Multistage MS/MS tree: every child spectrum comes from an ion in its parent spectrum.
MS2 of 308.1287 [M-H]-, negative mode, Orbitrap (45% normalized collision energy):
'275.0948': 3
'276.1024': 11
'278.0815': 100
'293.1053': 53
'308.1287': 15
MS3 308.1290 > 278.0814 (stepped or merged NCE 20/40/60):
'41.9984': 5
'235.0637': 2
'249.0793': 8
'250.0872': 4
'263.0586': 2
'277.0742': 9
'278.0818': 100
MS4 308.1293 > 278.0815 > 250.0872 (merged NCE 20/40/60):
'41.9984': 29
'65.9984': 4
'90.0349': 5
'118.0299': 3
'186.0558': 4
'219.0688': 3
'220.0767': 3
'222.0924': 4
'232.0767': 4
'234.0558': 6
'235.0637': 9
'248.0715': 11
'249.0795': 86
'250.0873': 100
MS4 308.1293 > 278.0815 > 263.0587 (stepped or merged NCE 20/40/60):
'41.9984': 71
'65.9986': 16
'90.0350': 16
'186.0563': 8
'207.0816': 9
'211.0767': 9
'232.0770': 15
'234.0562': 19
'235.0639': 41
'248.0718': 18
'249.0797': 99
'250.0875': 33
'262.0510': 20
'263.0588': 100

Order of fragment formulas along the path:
C19H18NO3- -(C2H6)-> C17H12NO3- -(CO)-> C16H12NO2-
C19H18NO3- -(C2H6)-> C17H12NO3- -(CH3)-> C16H9NO3-
1. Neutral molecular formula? C19H19NO3
2. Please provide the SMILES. c1(OC)ccc2c(=O)c(-c3c(C)cc(C)cc3C)c(O)[nH]c2c1
